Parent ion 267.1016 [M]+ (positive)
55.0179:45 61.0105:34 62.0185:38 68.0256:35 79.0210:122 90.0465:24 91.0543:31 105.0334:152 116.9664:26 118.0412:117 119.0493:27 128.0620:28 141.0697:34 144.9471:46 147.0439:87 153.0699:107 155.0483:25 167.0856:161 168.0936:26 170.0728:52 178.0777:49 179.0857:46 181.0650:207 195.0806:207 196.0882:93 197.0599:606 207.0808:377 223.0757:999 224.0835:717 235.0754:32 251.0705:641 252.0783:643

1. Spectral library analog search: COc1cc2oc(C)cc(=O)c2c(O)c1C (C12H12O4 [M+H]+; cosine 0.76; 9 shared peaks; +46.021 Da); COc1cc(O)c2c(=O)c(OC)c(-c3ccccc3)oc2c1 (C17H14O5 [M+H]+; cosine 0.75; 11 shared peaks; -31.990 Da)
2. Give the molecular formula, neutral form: C17H15O3+
3. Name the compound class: O-methylated flavonoids
4. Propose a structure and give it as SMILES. COc1c(C)c(O)cc2[o+]c(-c3ccccc3)ccc12
5. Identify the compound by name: Dracorhodin
6. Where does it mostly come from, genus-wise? Calamus
7. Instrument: Orbitrap ID-X
8. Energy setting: NCE 60
